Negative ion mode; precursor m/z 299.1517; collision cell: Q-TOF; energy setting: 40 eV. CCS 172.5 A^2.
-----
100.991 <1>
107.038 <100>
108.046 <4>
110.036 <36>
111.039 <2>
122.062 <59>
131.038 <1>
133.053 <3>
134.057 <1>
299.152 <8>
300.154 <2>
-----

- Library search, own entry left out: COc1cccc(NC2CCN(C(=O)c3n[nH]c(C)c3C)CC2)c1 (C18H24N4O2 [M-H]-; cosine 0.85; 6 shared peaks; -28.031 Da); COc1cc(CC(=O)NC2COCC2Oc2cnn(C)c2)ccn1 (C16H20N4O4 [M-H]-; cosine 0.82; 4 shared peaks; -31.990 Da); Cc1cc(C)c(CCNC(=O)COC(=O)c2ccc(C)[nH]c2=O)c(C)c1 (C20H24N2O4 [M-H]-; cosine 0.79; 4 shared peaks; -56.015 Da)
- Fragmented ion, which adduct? [M-H]-
- Empirical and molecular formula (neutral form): C16H20N4O2
- Interpreted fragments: 122.062 C7H8NO-, 110.036 C4H4N3O-, 108.046 C6H6NO-
- Substructure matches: amide, methoxy, aniline nitrogen, benzene ring, piperidine, pyrazole
- Give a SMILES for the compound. COc1cccc(NC2CCN(C(=O)c3cc[nH]n3)CC2)c1
